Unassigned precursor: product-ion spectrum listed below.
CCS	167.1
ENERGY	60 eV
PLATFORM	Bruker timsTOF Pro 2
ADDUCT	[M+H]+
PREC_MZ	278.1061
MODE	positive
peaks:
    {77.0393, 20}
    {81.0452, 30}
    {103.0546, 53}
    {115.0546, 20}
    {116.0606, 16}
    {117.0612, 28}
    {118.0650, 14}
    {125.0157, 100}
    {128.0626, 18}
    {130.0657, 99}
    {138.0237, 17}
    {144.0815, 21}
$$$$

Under [M+H]+, neutral M equals 278.1061 - 1.0073 = 277.0988 Da.
28 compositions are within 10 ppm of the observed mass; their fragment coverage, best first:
C14H16ClN3O +2.3 ppm, 90%
C13H16N3O2P +2.9 ppm, 90%
C12H12FN5O2 +4.8 ppm, 90%
C7H13ClFN9 +7.9 ppm, 90%
C12H15N5OS -3.3 ppm, 70%
Candidates C14H16ClN3O and C13H16N3O2P share identical fragment coverage; final call C14H16ClN3O (+2.3 ppm, RDBE 8).
MS2 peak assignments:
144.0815 C10H10N+, loss of C4H7ClN2O
130.0657 C9H8N+, loss of C5H9ClN2O
125.0157 C7H6Cl+, loss of C7H11N3O; chlorobenzyl
103.0546 C8H7+, loss of C6H10ClN3O
81.0452 C4H5N2+, loss of C10H12ClNO
Candidate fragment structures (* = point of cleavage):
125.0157 *C(*)c1ccc(Cl)cc1
81.0452 *Cc1ncc[nH]1
The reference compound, Clc1ccc(C2CN(Cc3ncc[nH]3)CCO2)cc1, has the formula C14H16ClN3O.
